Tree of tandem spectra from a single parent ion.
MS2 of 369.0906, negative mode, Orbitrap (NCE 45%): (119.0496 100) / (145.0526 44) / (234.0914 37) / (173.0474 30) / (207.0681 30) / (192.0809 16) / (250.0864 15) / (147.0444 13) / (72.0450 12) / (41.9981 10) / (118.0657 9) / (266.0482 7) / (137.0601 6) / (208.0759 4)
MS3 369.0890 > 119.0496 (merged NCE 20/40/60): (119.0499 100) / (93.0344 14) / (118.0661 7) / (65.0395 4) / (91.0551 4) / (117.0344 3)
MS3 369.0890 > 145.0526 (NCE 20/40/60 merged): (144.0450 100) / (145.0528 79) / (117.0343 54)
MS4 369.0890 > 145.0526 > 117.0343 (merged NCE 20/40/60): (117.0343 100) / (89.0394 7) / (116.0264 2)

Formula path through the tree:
C19H17N2O4S- -(C10H10NO3S)-> C9H7NO- -(CH2N)-> C8H5O-
1. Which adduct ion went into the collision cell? [M-H]-
2. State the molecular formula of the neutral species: C19H18N2O4S
3. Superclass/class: Benzenesulfonamides
4. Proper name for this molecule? Parecoxib
5. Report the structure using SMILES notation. CCC(=O)NS(=O)(=O)c1ccc(-c2c(-c3ccccc3)noc2C)cc1
